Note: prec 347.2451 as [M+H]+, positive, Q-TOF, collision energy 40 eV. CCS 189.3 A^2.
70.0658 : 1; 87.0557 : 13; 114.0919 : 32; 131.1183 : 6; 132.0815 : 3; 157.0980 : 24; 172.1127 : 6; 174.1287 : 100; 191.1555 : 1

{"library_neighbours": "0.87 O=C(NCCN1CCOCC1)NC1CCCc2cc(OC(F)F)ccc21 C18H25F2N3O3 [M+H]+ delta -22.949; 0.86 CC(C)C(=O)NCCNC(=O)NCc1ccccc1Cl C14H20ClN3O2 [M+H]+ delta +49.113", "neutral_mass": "346.2369", "formula": "C19H30N4O2", "fragments": "174.1287 C12H16N+; 157.0980 C7H13N2O2+; 131.1183 C6H15N2O+; 114.0919 C6H12NO+; 87.0557 C3H7N2O+", "rdbe": "7", "smiles": "C(CN1CCOCC1)NC(=O)NC(C)c1cccc(N2CCCC2)c1"}
